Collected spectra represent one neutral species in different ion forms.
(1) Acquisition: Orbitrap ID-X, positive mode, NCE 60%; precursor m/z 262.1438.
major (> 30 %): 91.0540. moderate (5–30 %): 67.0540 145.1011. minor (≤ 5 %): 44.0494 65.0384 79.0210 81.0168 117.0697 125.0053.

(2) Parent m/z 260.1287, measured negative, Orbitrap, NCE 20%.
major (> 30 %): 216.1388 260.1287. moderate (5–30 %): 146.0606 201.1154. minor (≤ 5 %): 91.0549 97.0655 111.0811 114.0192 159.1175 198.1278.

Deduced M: 261.1365 from 262.1438 as [M+H]+; 261.1360 from 260.1287 as [M-H]-.
What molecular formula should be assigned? C15H19NO3
Which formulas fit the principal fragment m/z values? from the [M+H]+ precursor, 145.1011 C11H13+; 91.0540 C7H7+; 67.0540 C5H7+
Assigned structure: CN(CC(=O)O)C(=O)C1(c2ccccc2)CCCC1
